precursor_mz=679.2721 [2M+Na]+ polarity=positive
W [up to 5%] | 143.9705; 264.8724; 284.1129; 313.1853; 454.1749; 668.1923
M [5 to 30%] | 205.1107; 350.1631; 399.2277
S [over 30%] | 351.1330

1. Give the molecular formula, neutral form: C18H20N2O4
2. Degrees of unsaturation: 10
3. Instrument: Bruker timsTOF Pro 2
4. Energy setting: 20/40/60 eV combined
5. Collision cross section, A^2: 264.3
